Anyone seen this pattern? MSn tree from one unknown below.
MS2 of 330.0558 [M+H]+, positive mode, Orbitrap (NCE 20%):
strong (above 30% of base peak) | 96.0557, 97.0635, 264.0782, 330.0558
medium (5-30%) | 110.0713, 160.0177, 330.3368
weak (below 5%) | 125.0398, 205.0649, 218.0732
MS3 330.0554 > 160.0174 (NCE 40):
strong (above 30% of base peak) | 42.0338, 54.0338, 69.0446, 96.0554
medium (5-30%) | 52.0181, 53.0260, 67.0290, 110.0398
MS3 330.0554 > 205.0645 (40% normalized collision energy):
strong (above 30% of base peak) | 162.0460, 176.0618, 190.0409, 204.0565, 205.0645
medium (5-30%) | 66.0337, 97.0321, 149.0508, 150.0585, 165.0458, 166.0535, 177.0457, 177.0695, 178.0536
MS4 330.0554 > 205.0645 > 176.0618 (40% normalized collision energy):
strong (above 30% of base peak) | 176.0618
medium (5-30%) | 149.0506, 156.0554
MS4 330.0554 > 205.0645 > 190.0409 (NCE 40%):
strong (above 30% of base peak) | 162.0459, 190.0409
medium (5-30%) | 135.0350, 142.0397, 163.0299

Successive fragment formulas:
C12H13FN3O5S+ -(C8H7FO3)-> C4H6N3O2S+
What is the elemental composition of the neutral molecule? C12H12FN3O5S
What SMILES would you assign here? Cn1ccc(NS(=O)(=O)c2ccc(OCC(=O)O)c(F)c2)n1
